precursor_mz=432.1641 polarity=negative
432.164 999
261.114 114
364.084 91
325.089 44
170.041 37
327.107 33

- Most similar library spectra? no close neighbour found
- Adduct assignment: [M-H]-
- Neutral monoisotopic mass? 433.1714
- Neutral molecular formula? C24H21F2N5O
- Unsaturation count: 16
- Contained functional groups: amide, benzene ring, pyridine, pyrrolidine, aryl fluoride
- Annotation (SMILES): O=C(c1cc(F)ccc1F)N1CCC2(C1)Nc1cccnc1N=C2NCc1ccccc1
- Which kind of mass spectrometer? Orbitrap ID-X
- Collision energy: NCE 20
